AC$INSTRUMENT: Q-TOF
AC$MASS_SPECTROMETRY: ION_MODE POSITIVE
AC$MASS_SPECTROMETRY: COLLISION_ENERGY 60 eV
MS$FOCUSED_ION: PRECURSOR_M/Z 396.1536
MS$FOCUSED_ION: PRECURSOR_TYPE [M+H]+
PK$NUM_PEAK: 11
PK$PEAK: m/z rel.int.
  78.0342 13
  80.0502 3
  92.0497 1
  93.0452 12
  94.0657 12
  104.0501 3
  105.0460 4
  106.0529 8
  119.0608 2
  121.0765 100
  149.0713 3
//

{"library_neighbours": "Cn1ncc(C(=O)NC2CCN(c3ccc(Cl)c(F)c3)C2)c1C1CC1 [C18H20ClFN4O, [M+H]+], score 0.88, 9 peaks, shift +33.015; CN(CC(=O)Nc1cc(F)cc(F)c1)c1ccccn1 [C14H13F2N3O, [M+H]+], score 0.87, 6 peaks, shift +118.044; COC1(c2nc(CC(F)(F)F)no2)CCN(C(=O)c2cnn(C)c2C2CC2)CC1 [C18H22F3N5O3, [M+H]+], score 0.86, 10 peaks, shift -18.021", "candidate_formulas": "C19H20F3N3O3 (+1.6 ppm), C15H19F2N9S (+2.8 ppm), C10H27Cl2N7O5 (+3.2 ppm), C17H17F4N7 (-4.6 ppm), C12H25F4N5OS2 (+6.7 ppm); 127 CHNOPSFCl formulas within 10 ppm", "formula": "C19H20F3N3O3", "smiles": "CN(C)c1cccnc1C(=O)N1CCOC(c2cccc(OC(F)(F)F)c2)C1", "name": "N,N-dimethyl-2-{2-[3-(trifluoromethoxy)phenyl]morpholine-4-carbonyl}pyridin-3-amine"}
